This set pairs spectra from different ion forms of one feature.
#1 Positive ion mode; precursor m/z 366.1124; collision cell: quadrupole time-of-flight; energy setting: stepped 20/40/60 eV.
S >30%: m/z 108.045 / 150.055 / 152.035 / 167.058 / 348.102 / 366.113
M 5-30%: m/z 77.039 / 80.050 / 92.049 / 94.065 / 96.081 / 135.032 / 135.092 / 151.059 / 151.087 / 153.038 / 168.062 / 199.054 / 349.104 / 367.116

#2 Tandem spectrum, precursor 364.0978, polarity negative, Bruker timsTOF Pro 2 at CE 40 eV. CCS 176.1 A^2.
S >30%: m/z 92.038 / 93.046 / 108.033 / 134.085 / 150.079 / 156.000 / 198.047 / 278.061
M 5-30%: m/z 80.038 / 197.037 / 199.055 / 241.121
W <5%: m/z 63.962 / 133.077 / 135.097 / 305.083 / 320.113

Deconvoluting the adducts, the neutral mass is 365.1051 from 366.1124 as [M+H]+; 365.1051 from 364.0978 as [M-H]-.
Formula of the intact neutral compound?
C16H19N3O5S
Annotated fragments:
from the [M-H]- precursor, 278.061 C12H12N3O3S-, 198.047 C8H10N2O2S-, 156.000 C5H4N2O2S-, 134.085 C8H10N2-, 93.046 C5H5N2-
Best-matching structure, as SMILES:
COc1ccc(NS(=O)(=O)c2cn3c(n2)CCCC3C)cc1C(=O)O
